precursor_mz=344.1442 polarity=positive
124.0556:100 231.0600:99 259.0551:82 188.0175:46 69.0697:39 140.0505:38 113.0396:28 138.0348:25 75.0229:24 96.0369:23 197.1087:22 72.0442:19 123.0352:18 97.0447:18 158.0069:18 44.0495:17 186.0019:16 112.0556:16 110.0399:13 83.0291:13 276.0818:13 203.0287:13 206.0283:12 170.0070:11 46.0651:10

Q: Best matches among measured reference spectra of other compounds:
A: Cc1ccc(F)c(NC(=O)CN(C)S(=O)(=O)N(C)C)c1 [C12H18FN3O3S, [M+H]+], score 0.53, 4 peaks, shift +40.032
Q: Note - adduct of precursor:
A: [M+H]+
Q: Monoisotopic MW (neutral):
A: 343.1366
Q: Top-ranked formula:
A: C15H22FN3O3S
Q: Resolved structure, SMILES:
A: CC1CC(NS(=O)(=O)c2cc(F)ccc2NCC(=O)N(C)C)C1
Q: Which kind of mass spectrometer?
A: Orbitrap ID-X, MSn scans merged into one pseudo-MS2
Q: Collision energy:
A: NCE 20/30/40/60 merged
